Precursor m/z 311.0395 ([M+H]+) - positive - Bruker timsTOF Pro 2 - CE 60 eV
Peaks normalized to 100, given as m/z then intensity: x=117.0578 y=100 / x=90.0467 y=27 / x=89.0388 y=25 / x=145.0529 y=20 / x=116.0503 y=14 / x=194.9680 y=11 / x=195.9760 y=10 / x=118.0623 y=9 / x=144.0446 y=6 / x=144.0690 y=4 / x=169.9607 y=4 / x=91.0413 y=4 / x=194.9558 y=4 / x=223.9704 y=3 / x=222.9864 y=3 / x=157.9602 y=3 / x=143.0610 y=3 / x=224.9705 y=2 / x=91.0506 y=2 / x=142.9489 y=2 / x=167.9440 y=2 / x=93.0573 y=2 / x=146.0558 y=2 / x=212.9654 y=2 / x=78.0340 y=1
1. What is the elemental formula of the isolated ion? C13H16BrN2O2+
2. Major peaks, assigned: 195.9760 C8H7BrN+; 194.9680 C8H6BrN+; 145.0529 C9H7NO+; 117.0578 C8H7N+; 116.0503 C8H6N+
3. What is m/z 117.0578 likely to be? C8H7N+
4. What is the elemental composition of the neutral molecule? C13H15BrN2O2
5. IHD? 7
6. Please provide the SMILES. C=CC(CO)NC(=O)c1cc(Br)cnc1C1CC1
